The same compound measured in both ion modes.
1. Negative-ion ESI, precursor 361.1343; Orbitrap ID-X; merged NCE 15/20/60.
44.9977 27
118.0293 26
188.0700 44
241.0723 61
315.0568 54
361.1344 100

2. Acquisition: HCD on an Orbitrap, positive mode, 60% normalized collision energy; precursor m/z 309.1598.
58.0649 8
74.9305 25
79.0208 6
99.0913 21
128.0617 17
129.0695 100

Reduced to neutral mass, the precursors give 326.1649 from 361.1343 as [M+Cl]-, 326.1631 from 309.1598 as [M+H-H2O]+.
{"formula": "C19H22N2O3", "fragments": "from the [M+H-H2O]+ precursor, 129.0695 C10H9+, 128.0617 C10H8+, 58.0649 C3H8N+", "smiles": "CCOc1ccc(NC(=O)NCC2(O)Cc3ccccc3C2)cc1"}
